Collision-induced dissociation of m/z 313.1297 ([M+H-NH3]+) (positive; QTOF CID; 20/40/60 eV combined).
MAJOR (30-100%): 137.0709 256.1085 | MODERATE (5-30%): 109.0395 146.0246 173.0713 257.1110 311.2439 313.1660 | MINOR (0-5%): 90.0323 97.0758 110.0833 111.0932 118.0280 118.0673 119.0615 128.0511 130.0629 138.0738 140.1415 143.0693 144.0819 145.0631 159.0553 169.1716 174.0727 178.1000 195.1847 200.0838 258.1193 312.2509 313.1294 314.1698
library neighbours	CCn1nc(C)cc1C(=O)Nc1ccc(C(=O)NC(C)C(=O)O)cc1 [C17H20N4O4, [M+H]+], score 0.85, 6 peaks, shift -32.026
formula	C16H19N5O3
fragments	256.1085 C14H14N3O2+; 146.0246 C8H4NO2+; 137.0709 C7H9N2O+; 109.0395 C5H5N2O+; 97.0758 C5H9N2+
rdbe	10
smiles	CCn1nc(C)cc1C(=O)Nc1cccc(C(=O)NCC(N)=O)c1
